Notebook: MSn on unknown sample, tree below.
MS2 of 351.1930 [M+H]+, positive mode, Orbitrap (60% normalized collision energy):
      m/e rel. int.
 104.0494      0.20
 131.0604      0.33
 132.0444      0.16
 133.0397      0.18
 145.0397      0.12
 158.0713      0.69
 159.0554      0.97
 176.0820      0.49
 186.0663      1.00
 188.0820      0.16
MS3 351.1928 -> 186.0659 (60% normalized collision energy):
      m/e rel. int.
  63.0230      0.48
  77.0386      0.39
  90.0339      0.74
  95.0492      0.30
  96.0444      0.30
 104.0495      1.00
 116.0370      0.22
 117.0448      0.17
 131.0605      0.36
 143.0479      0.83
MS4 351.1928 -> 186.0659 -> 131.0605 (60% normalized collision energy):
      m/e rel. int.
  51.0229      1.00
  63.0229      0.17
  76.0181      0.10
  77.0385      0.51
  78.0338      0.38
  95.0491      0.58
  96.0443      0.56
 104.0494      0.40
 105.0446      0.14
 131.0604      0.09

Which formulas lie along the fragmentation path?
C19H23N6O+ -(C9H15N3)-> C10H8N3O+ -(C2HNO)-> C8H7N2+
Question: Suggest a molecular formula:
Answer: C19H22N6O
Question: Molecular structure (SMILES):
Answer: Cn1cc(-c2ncccc2C(=O)N2CCC(c3ccnn3C)CC2)cn1
